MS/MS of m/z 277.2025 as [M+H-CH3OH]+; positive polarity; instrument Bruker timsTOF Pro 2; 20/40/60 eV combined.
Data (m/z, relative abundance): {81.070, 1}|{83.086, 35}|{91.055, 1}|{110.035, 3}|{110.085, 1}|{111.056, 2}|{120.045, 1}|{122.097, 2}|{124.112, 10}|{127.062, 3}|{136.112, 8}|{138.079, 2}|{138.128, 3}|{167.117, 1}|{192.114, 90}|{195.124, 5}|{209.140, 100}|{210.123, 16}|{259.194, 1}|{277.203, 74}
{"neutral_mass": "308.2212", "precursor_ion": "C15H25N4O+", "fragments": "209.140 C10H17N4O+, 195.124 C9H15N4O+, 192.114 C10H14N3O+, 127.062 C4H7N4O+, 110.035 C4H4N3O+, 83.086 C6H11+", "formula": "C16H28N4O2", "rdbe": "5", "groups": "amide; methoxy", "smiles": "C(NC(=O)c1nnn(CC2CCCC2)c1C)C(C)(CC)OC"}
